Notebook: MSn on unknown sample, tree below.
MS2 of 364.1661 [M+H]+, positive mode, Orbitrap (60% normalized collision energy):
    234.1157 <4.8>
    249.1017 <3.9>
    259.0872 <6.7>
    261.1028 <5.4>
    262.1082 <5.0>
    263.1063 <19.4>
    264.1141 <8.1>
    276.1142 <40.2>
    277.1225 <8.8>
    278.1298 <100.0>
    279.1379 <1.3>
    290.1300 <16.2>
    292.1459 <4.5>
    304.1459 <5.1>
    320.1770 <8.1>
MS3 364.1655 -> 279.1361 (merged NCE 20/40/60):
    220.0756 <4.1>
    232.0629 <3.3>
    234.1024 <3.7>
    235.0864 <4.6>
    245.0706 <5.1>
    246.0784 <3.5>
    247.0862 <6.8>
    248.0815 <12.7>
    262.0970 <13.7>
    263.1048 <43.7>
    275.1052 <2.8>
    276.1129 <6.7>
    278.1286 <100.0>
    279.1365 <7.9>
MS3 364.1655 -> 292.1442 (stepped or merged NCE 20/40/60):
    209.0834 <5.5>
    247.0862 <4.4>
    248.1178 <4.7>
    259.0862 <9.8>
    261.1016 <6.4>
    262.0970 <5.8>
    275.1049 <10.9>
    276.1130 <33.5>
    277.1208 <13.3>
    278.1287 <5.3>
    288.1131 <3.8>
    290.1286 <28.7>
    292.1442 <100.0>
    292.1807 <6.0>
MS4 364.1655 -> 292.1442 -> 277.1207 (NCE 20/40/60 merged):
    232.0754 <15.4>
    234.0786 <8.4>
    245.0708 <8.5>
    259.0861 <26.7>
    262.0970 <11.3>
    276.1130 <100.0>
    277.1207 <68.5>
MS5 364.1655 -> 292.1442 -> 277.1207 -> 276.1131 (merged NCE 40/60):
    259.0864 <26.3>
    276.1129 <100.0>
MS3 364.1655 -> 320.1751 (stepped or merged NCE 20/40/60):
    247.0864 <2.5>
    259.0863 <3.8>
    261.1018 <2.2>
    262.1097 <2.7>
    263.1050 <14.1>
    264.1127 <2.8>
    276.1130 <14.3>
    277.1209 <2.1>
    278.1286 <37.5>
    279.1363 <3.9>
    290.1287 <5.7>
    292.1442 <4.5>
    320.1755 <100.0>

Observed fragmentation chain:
C21H22N3O3+ -(C4H5O2)-> C17H17N3O+
C21H22N3O3+ -(C3H4O2)-> C18H18N3O+ -(CH3)-> C17H15N3O+ -(H)-> C17H14N3O+
C21H22N3O3+ -(CO2)-> C20H22N3O+
Question: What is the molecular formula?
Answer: C21H21N3O3
Question: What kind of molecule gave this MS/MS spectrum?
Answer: Quinolines and derivatives / Quinoline carboxylic acids
Question: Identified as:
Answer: Ozenoxacin
Question: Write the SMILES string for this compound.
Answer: C1CC1n1cc(C(=O)O)c(=O)c2ccc(-c3cnc(NC)c(C)c3)c(C)c21
